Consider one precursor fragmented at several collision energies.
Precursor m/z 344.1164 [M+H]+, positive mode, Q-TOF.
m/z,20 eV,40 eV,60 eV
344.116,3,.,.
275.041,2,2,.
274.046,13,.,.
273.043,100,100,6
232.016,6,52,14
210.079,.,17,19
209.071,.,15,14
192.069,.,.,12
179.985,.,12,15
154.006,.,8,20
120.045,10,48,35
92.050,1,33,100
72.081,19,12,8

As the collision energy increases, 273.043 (C14H10ClN2O2+) gives way to 92.050 (C6H6N+) as the dominant ion.
Q: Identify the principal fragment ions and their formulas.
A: 273.043 C14H10ClN2O2+, 232.016 C12H7ClNO2+, 209.071 C13H9N2O+, 192.069 C13H8N2+, 179.985 C8H3ClNO2+, 154.006 C7H5ClNO+, 120.045 C7H6NO+, 92.050 C6H6N+
Q: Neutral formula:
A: C18H18ClN3O2
Q: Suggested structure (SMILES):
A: Cc1ncccc1C(=O)Nc1cc(Cl)ccc1C(=O)N1CCCC1
Q: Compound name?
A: N-[5-chloro-2-(pyrrolidine-1-carbonyl)phenyl]-2-methylpyridine-3-carboxamide
